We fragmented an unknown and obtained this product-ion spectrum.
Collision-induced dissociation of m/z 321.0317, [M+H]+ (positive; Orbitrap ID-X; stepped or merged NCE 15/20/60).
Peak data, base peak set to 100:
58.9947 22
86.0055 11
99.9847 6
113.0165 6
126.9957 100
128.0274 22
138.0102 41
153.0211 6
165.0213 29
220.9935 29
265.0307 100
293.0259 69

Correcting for [M+H]+, the parent compound comes out at 321.0317 - 1.0073 = 320.0244 Da.
formula_candidates=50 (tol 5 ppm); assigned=C12H9ClN6OS; error=-0.9 ppm; rdbe=11
Key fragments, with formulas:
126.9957 C4H3N2OS+, loss of C8H7ClN4
113.0165 C4H5N2S+, loss of C8H5ClN4O
86.0055 C3H4NS+, loss of C9H6ClN5O
Verdict: c1cnc(NC(=O)Cn2nnnc2-c2ccc(Cl)cc2)s1 (formula C12H9ClN6OS).
